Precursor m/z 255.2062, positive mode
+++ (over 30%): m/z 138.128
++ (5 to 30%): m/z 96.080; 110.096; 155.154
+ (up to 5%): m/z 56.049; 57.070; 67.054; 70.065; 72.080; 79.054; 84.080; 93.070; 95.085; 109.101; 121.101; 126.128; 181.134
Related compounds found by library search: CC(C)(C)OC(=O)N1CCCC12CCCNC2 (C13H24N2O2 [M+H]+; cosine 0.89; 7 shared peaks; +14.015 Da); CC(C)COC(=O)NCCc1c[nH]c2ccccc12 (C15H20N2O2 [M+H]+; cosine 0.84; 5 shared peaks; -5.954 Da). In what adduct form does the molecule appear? [M+H]+. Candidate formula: C14H26N2O2. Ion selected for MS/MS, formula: C14H27N2O2+. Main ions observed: 155.154 C9H19N2+, 138.128 C9H16N+, 110.096 C7H12N+, 96.080 C6H10N+, 72.080 C4H10N+. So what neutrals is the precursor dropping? C5H8O2 (a Boc group, as isobutene + CO2) to 155.154. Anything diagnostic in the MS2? 57.070 = butyl cation. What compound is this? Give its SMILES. CC(C)(C)OC(=O)N1CCCCC12CCCNC2. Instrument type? Orbitrap ID-X. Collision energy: NCE 60%.
